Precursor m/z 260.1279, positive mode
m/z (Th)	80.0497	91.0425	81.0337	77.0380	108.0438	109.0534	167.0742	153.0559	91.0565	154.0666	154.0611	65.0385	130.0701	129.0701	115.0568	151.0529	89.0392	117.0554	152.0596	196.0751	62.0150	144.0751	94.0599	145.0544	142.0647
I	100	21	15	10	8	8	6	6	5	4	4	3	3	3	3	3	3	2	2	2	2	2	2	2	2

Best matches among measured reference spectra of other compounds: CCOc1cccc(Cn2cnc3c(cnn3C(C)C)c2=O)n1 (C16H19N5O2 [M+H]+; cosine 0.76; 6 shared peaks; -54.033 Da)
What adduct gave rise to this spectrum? [M+H]+
What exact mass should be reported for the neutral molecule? 259.1208
Elemental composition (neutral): C15H17NO3
State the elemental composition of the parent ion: C15H18NO3+
Write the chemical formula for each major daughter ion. 109.0534 C6H7NO+, 108.0438 C6H6NO+, 91.0425 C6H5N+, 80.0497 C5H6N+, 77.0380 C6H5+
In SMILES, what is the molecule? CCOc1cccc(COc2ccccc2CO)n1
Which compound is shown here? {2-[(6-ethoxypyridin-2-yl)methoxy]phenyl}methanol
Instrument: Bruker timsTOF Pro 2
Collision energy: 60 eV
CCS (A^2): 155.6
